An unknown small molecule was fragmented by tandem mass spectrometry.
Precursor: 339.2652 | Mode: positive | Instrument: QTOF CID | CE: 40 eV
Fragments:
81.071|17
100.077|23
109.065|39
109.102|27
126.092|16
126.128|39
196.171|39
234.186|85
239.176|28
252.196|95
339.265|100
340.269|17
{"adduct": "[M+H]+", "precursor_ion": "C19H35N2O3+", "fragments": "252.196 C15H26NO2+, 234.186 C15H24NO+, 196.171 C12H22NO+", "neutral_losses": "C4H9NO (morpholine) to 252.196", "formula": "C19H34N2O3", "rdbe": "4", "groups": "amide, alcohol, tertiary amine, morpholine", "smiles": "O=C(NCC1(CN2CCOCC2)CCCCC1)C1(O)CCCCC1", "name": "1-hydroxy-N-({1-[(morpholin-4-yl)methyl]cyclohexyl}methyl)cyclohexane-1-carboxamide"}
